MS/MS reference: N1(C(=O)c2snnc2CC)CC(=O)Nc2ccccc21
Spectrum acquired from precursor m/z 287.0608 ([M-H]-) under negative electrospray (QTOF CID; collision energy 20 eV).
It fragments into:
high | 145.041 [C8H5N2O-]	199.088	231.023	259.055 [C13H11N2O2S-]	287.061 [C13H11N4O2S-]
mid | 201.013 [C10H5N2OS-]	202.021 [C10H6N2OS-]	215.028 [C11H7N2OS-]	225.067	230.016 [C11H6N2O2S-]	244.031 [C12H8N2O2S-]	257.039 [C13H9N2O2S-]
Collision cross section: 160.4
